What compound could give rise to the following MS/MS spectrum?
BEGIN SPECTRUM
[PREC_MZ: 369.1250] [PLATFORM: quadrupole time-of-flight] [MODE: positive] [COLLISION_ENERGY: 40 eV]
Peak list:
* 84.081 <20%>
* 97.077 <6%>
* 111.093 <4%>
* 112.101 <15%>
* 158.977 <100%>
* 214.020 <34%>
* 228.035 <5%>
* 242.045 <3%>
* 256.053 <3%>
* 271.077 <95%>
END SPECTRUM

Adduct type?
[M+H]+
Formula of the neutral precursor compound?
C17H22Cl2N4O
Output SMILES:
CCc1noc(C(C)N2CCN(Cc3ccc(Cl)c(Cl)c3)CC2)n1
